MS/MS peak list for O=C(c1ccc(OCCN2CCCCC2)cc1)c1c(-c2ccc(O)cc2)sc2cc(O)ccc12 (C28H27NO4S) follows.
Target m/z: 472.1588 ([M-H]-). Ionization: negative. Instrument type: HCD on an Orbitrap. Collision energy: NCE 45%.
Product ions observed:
93.034 31
239.016 268
240.024 55
241.032 104
267.011 103
360.045 999
361.053 413
472.156 65
